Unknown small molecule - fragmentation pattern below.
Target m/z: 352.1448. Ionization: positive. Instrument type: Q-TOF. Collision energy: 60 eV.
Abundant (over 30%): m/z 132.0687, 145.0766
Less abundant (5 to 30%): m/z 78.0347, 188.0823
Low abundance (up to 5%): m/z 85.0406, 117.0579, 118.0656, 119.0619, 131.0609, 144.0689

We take [M+H]+, so the intact neutral weighs 352.1448 - 1.0073 = 351.1375 Da.
Against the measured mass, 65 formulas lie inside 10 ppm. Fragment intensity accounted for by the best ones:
C23H17N3O +1.0 ppm, 100%
C13H15F2N9O +2.2 ppm, 100%
C20H18FN3O2 -2.2 ppm, 100%
C15H21N5O3S +2.9 ppm, 100%
C17H19F2N3O3 -5.5 ppm, 100%
Candidates C15H21N5O3S and C23H17N3O share identical fragment coverage; final call C15H21N5O3S (+2.9 ppm, RDBE 8).
Observed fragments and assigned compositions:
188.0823 C10H10N3O+, loss of C5H12N2O2S
145.0766 C9H9N2+, loss of C6H13N3O3S
132.0687 C8H8N2+, loss of C7H14N3O3S
131.0609 C8H7N2+, loss of C7H15N3O3S
78.0347 C5H4N+, loss of C10H18N4O3S
Rough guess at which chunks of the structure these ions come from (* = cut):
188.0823 *C(=O)NCCc1cn2ccccc2n1
145.0766 *CCc1cn2ccccc2n1
132.0687 *Cc1cn2ccccc2n1
131.0609 *Cc1cn2ccccc2n1
Conclusion: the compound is CS(=O)(=O)NC1CCN(C(=O)NCCc2cn3ccccc3n2)C1, formula C15H21N5O3S.
